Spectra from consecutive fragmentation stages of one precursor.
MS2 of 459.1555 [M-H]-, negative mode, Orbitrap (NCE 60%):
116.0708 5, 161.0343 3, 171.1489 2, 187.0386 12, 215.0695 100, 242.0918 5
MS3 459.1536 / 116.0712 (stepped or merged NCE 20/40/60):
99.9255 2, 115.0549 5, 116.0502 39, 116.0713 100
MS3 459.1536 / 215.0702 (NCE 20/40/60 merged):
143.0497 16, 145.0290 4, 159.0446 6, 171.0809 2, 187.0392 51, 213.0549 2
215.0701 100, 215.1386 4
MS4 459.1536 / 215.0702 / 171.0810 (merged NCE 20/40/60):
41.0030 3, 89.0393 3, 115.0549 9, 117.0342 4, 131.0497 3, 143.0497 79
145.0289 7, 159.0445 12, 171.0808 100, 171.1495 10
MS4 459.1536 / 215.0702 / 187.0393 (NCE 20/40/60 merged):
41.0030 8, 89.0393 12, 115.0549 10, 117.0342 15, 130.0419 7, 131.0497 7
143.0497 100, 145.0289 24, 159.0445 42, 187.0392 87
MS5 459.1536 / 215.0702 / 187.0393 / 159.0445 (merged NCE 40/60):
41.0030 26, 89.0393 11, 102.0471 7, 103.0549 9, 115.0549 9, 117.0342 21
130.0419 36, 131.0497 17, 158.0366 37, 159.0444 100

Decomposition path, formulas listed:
C26H23N2O6-, minus C13H12N2O3 gives C13H11O3-, minus CO2 gives C12H11O-
C26H23N2O6-, minus C13H12N2O3 gives C13H11O3-, minus C2H4 gives C11H7O3-, minus CO gives C10H7O2-
1. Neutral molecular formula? C26H24N2O6
2. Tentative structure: O=C(COc1ccc2c3c(c(=O)oc2c1)CCCC3)NC(Cc1c[nH]c2ccccc12)C(=O)O
